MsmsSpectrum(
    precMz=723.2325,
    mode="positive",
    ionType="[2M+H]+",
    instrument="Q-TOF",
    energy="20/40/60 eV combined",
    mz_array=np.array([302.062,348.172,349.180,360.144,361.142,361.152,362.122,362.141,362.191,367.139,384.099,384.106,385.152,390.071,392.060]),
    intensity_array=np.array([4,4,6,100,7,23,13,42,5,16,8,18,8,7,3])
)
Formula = C14H23N3O4S2
Precursor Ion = C28H47N6O8S4+
